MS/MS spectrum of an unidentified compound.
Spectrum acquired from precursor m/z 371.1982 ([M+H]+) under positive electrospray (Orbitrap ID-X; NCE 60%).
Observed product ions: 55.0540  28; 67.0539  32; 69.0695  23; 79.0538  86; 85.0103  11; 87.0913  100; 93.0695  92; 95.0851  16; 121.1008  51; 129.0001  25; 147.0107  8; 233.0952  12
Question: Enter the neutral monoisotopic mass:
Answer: 370.1926
Question: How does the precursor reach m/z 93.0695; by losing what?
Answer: C11H22N2O4S
Question: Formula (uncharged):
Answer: C18H30N2O4S
Question: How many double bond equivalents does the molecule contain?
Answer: 5
Question: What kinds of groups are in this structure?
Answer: amide; piperazine
Question: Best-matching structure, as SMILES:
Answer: O=C(CCC1CCCCC1)N1CCN(C(=O)C2CCS(=O)(=O)C2)CC1
